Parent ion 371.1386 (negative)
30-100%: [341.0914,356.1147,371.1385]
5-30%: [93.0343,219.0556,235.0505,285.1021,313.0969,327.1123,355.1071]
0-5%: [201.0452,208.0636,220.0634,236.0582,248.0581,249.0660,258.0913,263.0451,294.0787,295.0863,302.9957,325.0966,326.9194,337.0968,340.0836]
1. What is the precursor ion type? [M-H]-
2. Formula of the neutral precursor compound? C23H20N2O3
3. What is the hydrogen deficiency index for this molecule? 15
4. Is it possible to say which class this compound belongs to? Diphenylethers
5. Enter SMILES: COc1cc2nccc(Nc3cccc(Oc4ccccc4)c3)c2cc1OC
6. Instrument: Orbitrap ID-X, MSn scans merged into one pseudo-MS2
7. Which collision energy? merged NCE 20/30/40/60
